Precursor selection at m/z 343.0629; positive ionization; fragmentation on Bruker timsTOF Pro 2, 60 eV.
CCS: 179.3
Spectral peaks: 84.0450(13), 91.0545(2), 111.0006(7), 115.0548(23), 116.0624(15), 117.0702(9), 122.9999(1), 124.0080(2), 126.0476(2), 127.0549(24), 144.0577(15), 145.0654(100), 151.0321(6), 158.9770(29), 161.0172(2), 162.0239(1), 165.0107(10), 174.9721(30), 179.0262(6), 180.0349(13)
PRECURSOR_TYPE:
[M+H]+
Write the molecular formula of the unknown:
C15H16Cl2N2O3
Any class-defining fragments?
91.0545 = benzyl/tropylium
Annotated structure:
O=C1CCC(C(=O)NC2CCCOc3c2ccc(Cl)c3Cl)N1
Proposed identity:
(2R)-N-(8,9-dichloro-2,3,4,5-tetrahydro-1-benzoxepin-5-yl)-5-oxopyrrolidine-2-carboxamide
